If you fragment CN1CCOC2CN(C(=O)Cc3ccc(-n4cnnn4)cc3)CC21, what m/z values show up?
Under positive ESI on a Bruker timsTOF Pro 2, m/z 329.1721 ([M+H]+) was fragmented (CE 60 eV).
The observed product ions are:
large, >30% at m/z 131.0609.
medium, 5-30% at m/z 77.0395 [C6H5+]	104.0504 [C7H6N+]	68.0504 [C4H6N+]	86.0608 [C4H8NO+].
small, <5% at m/z 78.0346 [C5H4N+]	89.0392 [C7H5+]	114.0925 [C6H12NO+]	100.0762 [C5H10NO+]	70.0663 [C4H8N+].
